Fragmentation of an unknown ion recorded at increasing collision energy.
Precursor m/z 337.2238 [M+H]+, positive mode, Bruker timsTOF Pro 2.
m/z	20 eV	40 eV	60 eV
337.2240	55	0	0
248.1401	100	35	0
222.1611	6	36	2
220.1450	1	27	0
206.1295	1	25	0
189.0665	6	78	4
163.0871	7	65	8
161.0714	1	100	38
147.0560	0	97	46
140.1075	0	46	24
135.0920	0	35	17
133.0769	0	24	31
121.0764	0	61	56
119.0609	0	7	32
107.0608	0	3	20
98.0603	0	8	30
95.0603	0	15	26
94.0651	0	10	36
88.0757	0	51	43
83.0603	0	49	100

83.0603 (C4H7N2+) becomes the base peak at high energy, while 248.1401 (C13H18N3O2+) holds that role at low energy.
{"fragments": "248.1401 C13H18N3O2+, 222.1611 C12H20N3O+, 220.1450 C12H18N3O+, 206.1295 C11H16N3O+, 189.0665 C10H9N2O2+, 163.0871 C9H11N2O+, 161.0714 C9H9N2O+, 147.0560 C8H7N2O+", "formula": "C17H28N4O3", "smiles": "CCCN1C(=O)CCC(C(=O)N(CC)CCO)C1c1cncn1C"}
